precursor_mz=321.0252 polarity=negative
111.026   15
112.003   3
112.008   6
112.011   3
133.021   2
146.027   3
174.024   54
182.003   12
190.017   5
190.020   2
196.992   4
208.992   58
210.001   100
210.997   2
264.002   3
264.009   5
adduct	[M-H]-
formula	C15H9ClF2N2O2
fragments	264.009 C15H5ClN2O-; 208.992 C9H3ClFN2O-; 196.992 C8H3ClFN2O-
name	6-chloro-7-fluoro-2-[(4-fluorophenoxy)methyl]-3,4-dihydroquinazolin-4-one
smiles	c1(COc2ccc(F)cc2)nc2cc(F)c(Cl)cc2c(=O)[nH]1
instrument	Bruker timsTOF Pro 2
collision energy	60 eV
ccs	168.2
